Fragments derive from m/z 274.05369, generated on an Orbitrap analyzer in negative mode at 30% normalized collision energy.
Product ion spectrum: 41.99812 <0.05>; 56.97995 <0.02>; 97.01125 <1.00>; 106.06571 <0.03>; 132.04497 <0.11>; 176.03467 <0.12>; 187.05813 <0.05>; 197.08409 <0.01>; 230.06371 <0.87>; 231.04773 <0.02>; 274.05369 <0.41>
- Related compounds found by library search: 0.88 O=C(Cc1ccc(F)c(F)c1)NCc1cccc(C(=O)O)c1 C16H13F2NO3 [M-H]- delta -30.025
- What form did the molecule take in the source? [M-H]-
- State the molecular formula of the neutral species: C14H13NO3S
- Which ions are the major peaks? 230.06371 C13H12NOS-; 176.03467 C9H6NO3-; 97.01125 C5H5S-
- Which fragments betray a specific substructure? 41.99812 = cyanate
- Structure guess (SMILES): Cc1cc(NC(=O)c2cscc2C)ccc1C(=O)O
